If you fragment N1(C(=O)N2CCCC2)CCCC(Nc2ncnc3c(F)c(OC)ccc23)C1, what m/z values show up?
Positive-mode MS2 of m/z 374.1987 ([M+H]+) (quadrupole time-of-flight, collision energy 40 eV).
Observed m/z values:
{374.200:8%  303.126:100%  275.131:3%  220.053:23%  206.074:3%  194.073:8%  181.134:26%  110.061:8%  98.061:42%  84.082:3%}
CCS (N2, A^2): 188.6
